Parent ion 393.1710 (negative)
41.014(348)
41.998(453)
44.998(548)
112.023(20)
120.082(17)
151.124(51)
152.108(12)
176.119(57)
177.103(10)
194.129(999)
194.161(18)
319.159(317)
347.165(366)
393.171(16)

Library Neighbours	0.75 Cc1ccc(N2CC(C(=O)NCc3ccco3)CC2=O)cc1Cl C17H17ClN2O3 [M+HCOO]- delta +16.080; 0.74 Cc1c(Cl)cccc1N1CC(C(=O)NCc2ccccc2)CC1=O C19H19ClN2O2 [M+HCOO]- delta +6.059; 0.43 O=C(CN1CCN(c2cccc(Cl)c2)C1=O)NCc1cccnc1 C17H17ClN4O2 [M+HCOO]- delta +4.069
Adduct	[M+HCOO]-
Neutral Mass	348.1732
Formula	C16H24N6OS
Smiles	Cc1csc(CCNC(=O)CC2(Cn3cnnn3)CCCCC2)n1
Instrument	Orbitrap ID-X, MSn scans merged into one pseudo-MS2
Collision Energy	NCE 15/20/40/60 merged
